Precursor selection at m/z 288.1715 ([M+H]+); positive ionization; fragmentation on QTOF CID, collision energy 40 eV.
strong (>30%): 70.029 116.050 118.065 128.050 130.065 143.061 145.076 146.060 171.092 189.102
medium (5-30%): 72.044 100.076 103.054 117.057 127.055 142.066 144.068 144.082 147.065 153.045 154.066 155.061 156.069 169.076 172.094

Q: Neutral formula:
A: C16H21N3O2
Q: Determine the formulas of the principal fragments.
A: 189.102 C11H13N2O+, 171.092 C11H11N2+, 146.060 C9H8NO+, 145.076 C9H9N2+, 130.065 C9H8N+, 118.065 C8H8N+, 116.050 C8H6N+, 70.029 C3H4NO+
Q: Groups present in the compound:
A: nitrile, urea, benzene ring, morpholine
Q: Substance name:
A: 2-(3-cyanophenyl)-N-methyl-N-(propan-2-yl)morpholine-4-carboxamide
Q: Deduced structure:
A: CC(C)N(C)C(=O)N1CCOC(c2cccc(C#N)c2)C1
